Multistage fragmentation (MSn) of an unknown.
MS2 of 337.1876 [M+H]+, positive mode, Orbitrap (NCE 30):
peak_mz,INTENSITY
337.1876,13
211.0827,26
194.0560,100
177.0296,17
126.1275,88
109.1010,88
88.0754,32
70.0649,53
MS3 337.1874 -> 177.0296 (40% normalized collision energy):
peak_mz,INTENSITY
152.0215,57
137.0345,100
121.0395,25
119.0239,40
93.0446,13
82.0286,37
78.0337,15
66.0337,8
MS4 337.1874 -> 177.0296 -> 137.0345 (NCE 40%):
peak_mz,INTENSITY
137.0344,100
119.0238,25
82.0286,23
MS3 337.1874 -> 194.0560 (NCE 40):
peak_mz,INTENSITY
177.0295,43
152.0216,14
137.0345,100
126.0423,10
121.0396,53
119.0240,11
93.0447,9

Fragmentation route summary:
C16H25N4O4+ -(C8H20N2O)-> C8H5N2O3+ -(C2O)-> C6H5N2O2+
C16H25N4O4+ -(C8H17NO)-> C8H8N3O3+
- Molecular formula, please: C16H24N4O4
- Output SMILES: COc1ncc(NC(=O)NC2CC(C)(C)OC2(C)C)cc1C(N)=O
